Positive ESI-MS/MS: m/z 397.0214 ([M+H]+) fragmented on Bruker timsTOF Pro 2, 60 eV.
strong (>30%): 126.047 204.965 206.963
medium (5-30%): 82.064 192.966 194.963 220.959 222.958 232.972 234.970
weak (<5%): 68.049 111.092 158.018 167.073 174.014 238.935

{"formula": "C16H17BrN2O3S", "smiles": "NC(=O)C1CCN(S(=O)(=O)c2ccc(Br)c3ccccc23)CC1"}
